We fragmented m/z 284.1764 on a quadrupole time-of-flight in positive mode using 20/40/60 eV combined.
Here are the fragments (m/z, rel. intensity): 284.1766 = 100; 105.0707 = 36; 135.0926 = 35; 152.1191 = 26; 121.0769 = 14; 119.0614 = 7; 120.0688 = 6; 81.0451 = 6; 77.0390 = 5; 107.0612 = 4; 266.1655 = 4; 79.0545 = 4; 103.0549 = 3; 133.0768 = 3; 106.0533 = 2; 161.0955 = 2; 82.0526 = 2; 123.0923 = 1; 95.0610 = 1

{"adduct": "[M+H]+", "neutral_mass": "283.1685", "formula": "C17H21N3O", "rdbe": "9", "smiles": "Cc1ccccc1CC(=O)NCC1CCn2ccnc2C1", "name": "N-({5H,6H,7H,8H-imidazo[1,2-a]pyridin-7-yl}methyl)-2-(2-methylphenyl)acetamide"}
